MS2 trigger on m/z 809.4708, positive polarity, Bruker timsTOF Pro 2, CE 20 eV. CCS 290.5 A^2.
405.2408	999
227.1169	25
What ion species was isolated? [2M+H]+
What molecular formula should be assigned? C23H28N6O
Major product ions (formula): 405.2408 C23H29N6O+
Structure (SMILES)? n1cc(C(=O)NC2CCN(c3ncccn3)CC2)c(C(C)C)n1Cc1ccccc1
